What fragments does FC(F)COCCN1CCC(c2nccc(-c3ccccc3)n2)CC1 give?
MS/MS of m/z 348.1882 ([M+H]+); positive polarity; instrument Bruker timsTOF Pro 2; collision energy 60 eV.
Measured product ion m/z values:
msms = [(103.0548, 34), (109.0464, 11, "C4H7F2O+"), (157.0762, 13, "C10H9N2+"), (164.0887, 11, "C7H12F2NO+"), (167.0733, 10, "C12H9N+"), (168.0788, 9), (183.0926, 11), (190.1045, 23, "C9H14F2NO+"), (193.0772, 26), (194.0845, 100), (195.0918, 86, "C13H11N2+"), (197.1078, 9, "C13H13N2+"), (207.0921, 98, "C14H11N2+"), (208.0990, 64, "C14H12N2+"), (221.1079, 23, "C15H13N2+"), (223.1234, 49, "C15H15N2+")]
CCS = 180.3
